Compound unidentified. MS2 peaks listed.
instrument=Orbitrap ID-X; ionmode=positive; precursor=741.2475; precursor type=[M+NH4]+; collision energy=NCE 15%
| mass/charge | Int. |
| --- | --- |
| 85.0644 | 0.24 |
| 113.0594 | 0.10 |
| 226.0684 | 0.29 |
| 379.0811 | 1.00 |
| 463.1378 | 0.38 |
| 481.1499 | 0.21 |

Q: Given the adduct [M+NH4]+, what is the neutral mass? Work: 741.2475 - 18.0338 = 723.2137 Da.
Accurate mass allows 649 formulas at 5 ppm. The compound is C34H36F3NO13 (-0.3 ppm, 16 rings plus double bonds).
Here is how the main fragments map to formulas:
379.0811 C21H15O7+, loss of C13H25F3N2O6
226.0684 C8H11F3NO3+, loss of C26H29NO10
113.0594 C6H9O2+, loss of C28H31F3N2O11
85.0644 C5H9O+, loss of C29H31F3N2O12
Identified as Valrubicin (C34H36F3NO13); SMILES: c12c(O)c3c(c(O)c1CC(O)(C(=O)COC(=O)CCCC)CC2OC1CC(NC(=O)C(F)(F)F)C(O)C(C)O1)C(=O)c1cccc(OC)c1C3=O
Likely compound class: Phenylpropanoids and polyketides > Anthracyclines
